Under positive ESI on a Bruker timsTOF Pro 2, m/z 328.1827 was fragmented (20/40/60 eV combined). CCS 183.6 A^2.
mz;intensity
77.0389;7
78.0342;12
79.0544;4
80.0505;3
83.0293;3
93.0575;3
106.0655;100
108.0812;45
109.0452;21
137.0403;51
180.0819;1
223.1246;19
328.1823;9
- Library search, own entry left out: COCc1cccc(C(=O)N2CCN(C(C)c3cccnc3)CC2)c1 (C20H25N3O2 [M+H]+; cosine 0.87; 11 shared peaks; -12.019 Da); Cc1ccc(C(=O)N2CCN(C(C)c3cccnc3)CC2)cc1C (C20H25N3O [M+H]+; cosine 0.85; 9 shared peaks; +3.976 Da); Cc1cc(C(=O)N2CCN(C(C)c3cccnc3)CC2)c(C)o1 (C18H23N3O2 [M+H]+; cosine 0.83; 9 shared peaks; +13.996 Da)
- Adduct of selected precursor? [M+H]+
- Based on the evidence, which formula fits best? C19H22FN3O
- Which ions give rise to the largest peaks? 137.0403 C8H6FO+; 108.0812 C7H10N+; 106.0655 C7H8N+
- Which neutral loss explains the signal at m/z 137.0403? C11H17N3
- Molecular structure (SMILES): Cc1cc(C(=O)N2CCN(C(C)c3cccnc3)CC2)ccc1F
